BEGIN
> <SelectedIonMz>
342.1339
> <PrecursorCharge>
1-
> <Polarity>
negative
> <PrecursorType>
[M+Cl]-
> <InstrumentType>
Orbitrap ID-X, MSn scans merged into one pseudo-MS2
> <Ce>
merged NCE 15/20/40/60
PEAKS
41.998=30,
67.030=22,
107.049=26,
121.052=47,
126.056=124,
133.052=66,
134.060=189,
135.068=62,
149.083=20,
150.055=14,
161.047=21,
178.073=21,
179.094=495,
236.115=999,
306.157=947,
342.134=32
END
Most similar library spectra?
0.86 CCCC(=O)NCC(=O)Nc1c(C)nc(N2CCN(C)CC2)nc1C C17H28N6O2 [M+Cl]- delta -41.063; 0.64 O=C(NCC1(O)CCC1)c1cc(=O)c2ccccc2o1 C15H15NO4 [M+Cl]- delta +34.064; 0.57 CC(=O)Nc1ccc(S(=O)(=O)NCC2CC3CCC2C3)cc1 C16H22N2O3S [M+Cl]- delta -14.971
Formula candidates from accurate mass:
C14H21N5O3 (+0.2 ppm), C12H23F2N5S (+0.9 ppm), C9H22ClN9O (+3.0 ppm); 7 CHNOPSFCl formulas within 5 ppm
What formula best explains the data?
C14H21N5O3
What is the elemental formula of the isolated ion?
C14H21ClN5O3-
Which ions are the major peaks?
306.157 C14H20N5O3-, 236.115 C10H14N5O2-, 179.094 C8H11N4O-
Write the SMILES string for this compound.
CCCC(=O)NCC(=O)Nc1cnc(N2CCOCC2)nc1
